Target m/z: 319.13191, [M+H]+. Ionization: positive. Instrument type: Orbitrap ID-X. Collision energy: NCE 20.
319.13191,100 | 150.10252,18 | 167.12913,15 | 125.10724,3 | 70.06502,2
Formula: C16H19ClN4O
Fragments: 167.12913 C8H15N4+; 150.10252 C8H12N3+; 125.10724 C7H13N2+
Smiles: CCn1nc(C)c(C=NNC(=O)Cc2ccc(Cl)cc2)c1C
